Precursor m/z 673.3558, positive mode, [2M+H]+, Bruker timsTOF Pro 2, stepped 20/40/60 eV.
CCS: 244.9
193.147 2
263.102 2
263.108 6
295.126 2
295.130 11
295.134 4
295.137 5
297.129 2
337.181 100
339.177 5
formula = C15H24N6OS
precursor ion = C30H49N12O2S2+
groups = methoxy, piperidine
smiles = COCCc1nsc(N2CCC(c3nncn3C(C)C)CC2)n1
